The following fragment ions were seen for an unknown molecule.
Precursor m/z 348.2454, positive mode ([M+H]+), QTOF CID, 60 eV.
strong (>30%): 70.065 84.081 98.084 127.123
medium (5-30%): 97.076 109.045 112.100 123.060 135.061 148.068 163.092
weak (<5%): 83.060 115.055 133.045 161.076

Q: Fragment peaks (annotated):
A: 163.092 C11H12F+, 135.061 C9H8F+, 127.123 C7H15N2+, 112.100 C6H12N2+, 109.045 C7H6F+, 98.084 C5H10N2+, 84.081 C5H10N+, 70.065 C4H8N+
Q: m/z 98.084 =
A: C5H10N2+
Q: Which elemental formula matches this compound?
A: C20H30FN3O
Q: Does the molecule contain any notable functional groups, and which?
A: amide, tertiary amine, benzene ring, piperazine, aryl fluoride
Q: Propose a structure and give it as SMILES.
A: CCN1CCN(CCC(=O)NC2c3cccc(F)c3CCC2C)CC1
Q: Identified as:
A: 3-(4-ethylpiperazin-1-yl)-N-(5-fluoro-2-methyl-1,2,3,4-tetrahydronaphthalen-1-yl)propanamide
